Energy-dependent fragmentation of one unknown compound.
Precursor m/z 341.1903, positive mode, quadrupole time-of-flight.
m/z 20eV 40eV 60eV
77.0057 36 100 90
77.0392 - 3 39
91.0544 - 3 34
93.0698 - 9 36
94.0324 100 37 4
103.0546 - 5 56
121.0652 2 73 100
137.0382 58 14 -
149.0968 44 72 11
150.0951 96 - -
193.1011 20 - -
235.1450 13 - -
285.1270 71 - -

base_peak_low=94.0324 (C2H8NOS+); base_peak_high=121.0652 (C8H9O+)
Q: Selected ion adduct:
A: [M+H]+
Q: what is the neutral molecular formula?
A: C17H28N2O3S
Q: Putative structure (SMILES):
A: CCOc1cccc(C(C)NC(=O)NCCS(=O)C(C)(C)C)c1
Q: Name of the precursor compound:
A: 1-[1-(3-ethoxyphenyl)ethyl]-3-[2-(2-methylpropane-2-sulfinyl)ethyl]urea
